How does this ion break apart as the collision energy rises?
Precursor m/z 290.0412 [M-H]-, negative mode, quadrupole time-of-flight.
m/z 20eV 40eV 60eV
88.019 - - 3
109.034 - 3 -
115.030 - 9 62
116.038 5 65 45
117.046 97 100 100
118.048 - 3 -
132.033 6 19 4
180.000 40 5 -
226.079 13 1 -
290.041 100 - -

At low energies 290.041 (C13H9FN3O2S-) dominates the spectrum; 117.046 (C7H5N2-) does so at high energies.
FRAGMENTS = 180.000 C7H4N2O2S-, 117.046 C7H5N2-, 116.038 C7H4N2-, 115.030 C7H3N2-
FORMULA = C13H10FN3O2S
SMILES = c1(F)ccc(NS(=O)(=O)c2c[nH]c3ncccc23)cc1
